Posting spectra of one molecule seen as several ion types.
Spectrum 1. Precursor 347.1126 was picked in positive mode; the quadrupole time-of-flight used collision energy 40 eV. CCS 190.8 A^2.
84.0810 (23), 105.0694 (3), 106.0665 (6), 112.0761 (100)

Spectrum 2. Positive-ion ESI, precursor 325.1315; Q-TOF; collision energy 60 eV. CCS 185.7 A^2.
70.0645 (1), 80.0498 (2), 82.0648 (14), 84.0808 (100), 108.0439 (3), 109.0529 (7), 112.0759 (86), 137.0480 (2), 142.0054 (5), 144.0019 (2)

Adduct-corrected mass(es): 324.1234 from 347.1126 as [M+Na]+; 324.1242 from 325.1315 as [M+H]+.
FORMULA	C16H21ClN2O3
FRAGMENTS	from the [M+Na]+ precursor, 112.0761 C6H10NO+; 84.0810 C5H10N+
SMILES	CC(C)Oc1ccc(NC(=O)C2CCCC(=O)N2C)c(Cl)c1
